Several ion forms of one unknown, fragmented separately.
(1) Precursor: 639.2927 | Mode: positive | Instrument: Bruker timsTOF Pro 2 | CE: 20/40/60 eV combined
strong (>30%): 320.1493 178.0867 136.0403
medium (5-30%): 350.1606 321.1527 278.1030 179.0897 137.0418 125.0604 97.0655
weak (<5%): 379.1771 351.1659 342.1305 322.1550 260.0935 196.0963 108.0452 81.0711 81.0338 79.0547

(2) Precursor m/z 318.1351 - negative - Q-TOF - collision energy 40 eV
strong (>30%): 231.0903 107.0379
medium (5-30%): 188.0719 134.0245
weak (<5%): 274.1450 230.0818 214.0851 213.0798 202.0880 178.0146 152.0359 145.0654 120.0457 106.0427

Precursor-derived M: 319.1427 from 639.2927 as [2M+H]+, 319.1424 from 318.1351 as [M-H]-.
FORMULA	C17H21NO5
FRAGMENTS	from the [2M+H]+ precursor, 320.1493 C17H22NO5+; 278.1030 C14H16NO5+; 178.0867 C10H12NO2+; 136.0403 C7H6NO2+; 125.0604 C7H9O2+
SMILES	CC(C)Oc1ccc(C(=O)O)cc1NC(=O)C1CC2CCC1O2
